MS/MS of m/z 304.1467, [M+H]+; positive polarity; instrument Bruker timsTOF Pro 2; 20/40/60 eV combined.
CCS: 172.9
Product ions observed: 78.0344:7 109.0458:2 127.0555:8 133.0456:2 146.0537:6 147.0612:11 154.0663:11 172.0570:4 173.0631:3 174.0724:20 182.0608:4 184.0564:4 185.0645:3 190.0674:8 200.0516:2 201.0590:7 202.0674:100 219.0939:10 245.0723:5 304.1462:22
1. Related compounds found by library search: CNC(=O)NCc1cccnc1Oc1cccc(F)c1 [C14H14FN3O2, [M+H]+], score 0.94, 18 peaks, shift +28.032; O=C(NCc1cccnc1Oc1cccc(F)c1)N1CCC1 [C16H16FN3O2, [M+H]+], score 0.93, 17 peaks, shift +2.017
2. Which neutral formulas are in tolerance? C16H18FN3O2 (+3.7 ppm), C8H22FN5O4S (+5.8 ppm), C12H24ClF2NO3 (-6.1 ppm), C11H18F5N3O (+8.0 ppm); 29 CHNOPSFCl formulas within 10 ppm
3. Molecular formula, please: C16H18FN3O2
4. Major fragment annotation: 219.0939 C12H12FN2O+, 202.0674 C12H9FNO+, 174.0724 C11H9FN+
5. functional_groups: urea; benzene ring; pyridine; aryl fluoride
6. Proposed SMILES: N(Cc1cccnc1Oc1cccc(F)c1)C(=O)NC(C)C
